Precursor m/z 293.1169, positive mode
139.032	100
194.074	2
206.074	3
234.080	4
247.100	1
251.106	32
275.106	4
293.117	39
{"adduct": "[M+H]+", "candidate_formulas": "C14H17ClN4O (+1.8 ppm), C14H25ClS2 (+3.4 ppm), C7H19F2N4O4P (-5.4 ppm), C15H20N2S2 (+9.7 ppm); 41 CHNOPSFCl formulas within 10 ppm", "formula": "C14H17ClN4O", "groups": "amide, benzene ring, aryl chloride", "smiles": "CC(=O)NCCc1cn(Cc2ccc(Cl)c(C)c2)nn1", "instrument": "Bruker timsTOF Pro 2", "collision_energy": "20 eV", "ccs": "171.9"}
